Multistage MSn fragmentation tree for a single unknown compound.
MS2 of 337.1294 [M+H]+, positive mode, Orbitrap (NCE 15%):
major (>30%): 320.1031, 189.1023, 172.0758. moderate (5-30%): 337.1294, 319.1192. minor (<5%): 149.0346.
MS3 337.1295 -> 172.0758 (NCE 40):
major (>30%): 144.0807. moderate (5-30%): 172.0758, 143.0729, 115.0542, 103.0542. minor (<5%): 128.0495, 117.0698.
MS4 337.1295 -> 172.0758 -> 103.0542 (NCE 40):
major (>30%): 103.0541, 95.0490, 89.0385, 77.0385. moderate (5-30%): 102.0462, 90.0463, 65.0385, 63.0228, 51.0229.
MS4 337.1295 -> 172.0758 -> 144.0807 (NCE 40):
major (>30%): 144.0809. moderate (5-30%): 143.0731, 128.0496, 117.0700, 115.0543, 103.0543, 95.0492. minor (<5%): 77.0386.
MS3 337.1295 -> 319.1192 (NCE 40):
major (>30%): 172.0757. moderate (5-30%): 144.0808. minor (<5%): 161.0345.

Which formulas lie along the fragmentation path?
C18H17N4O3+ -(C7H7N3O2)-> C11H10NO+ -(CO)-> C10H10N+
C18H17N4O3+ -(H2O)-> C18H15N4O2+
Q: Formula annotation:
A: C18H16N4O3
Q: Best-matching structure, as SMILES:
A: Cn1c(=O)c(CNC(=O)c2cccnc2C(N)=O)cc2ccccc21
